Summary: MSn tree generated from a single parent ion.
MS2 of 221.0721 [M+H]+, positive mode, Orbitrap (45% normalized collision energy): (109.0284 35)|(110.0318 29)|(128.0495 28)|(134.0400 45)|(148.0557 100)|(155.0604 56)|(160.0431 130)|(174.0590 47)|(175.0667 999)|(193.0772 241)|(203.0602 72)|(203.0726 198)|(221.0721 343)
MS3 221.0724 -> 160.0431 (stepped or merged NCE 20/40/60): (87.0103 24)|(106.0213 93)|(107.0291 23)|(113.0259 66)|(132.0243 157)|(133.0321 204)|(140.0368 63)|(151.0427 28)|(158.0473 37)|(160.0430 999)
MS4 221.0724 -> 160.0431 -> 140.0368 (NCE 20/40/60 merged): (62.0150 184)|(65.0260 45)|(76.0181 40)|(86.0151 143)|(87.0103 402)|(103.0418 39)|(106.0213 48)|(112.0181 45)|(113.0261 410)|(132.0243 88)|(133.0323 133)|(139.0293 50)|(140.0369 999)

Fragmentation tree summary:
C11H10FN2O2+ -(C2H5O2)-> C9H5FN2+ -(FH)-> C9H4N2+
Formula	C11H9FN2O2
Smiles	c1(C)nc2c(C(=O)O)cc(F)cc2nc1C
